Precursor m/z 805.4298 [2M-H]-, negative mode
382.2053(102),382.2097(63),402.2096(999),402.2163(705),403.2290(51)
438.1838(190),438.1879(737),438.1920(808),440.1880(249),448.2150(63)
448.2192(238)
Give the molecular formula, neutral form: C18H28F3N5O2
Give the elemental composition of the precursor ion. C36H55F6N10O4-
Instrument: Bruker timsTOF Pro 2
CE: 20 eV
Collision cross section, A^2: 275.4
